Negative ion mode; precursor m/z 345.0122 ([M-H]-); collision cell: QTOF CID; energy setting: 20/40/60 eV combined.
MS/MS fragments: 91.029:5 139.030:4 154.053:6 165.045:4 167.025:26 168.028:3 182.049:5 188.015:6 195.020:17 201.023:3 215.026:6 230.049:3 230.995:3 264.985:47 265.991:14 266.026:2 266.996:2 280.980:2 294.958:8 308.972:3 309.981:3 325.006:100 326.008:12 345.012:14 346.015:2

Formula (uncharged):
C13H12ClFN2O4S
Identify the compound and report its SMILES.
COc1cc(F)c(S(=O)(=O)Nc2ncccc2Cl)cc1OC
